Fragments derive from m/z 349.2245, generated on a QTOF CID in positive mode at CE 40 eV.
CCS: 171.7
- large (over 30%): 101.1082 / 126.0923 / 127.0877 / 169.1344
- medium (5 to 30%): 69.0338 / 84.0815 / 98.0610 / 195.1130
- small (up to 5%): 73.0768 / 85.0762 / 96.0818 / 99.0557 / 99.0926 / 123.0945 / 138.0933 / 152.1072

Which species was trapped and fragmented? [M+H]+
Formula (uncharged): C18H28N4O3
Putative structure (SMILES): Cc1noc(C)c1C(C)CNC(=O)N1CCCN(C(=O)C2CC2)CC1
